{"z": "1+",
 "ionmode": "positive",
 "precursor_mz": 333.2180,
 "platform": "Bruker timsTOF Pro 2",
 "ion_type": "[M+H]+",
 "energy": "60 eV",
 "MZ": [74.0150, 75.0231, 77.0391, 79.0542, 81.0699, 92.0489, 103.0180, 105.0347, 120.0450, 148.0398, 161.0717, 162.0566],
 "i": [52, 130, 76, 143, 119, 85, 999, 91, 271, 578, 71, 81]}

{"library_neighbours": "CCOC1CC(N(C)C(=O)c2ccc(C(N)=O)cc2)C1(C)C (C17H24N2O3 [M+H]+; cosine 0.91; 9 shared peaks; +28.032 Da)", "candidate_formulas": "C19H28N2O3 (+2.2 ppm), C14H29ClN6O (+4.8 ppm), C16H32N2O3S (-7.9 ppm), C14H26F2N6O (-8.7 ppm); 19 CHNOPSFCl formulas within 10 ppm", "formula": "C19H28N2O3", "rdbe": "7", "name": "N4-tert-butyl-N1-[(1-hydroxycyclopentyl)methyl]-N1-methylbenzene-1,4-dicarboxamide", "smiles": "CN(CC1(O)CCCC1)C(=O)c1ccc(C(=O)NC(C)(C)C)cc1"}
